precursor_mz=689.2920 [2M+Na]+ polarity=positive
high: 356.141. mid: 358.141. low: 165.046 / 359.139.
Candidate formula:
C17H23N3O2S
Output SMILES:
C(Oc1cccc(C)c1)C(C)NC(=O)N(C)Cc1csc(C)n1
Which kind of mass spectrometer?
Bruker timsTOF Pro 2
Energy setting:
40 eV
CCS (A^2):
252.3
